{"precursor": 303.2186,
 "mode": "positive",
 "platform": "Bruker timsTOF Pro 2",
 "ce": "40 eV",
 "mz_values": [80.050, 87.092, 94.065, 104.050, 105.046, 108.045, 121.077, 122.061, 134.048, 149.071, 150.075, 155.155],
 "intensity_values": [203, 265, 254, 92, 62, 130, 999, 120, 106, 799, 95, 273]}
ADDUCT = [M+H]+
FORMULA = C17H26N4O
SMILES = Cn1cc(C2CC2C(=O)N2CCN(C3CCCC3)CC2)cn1
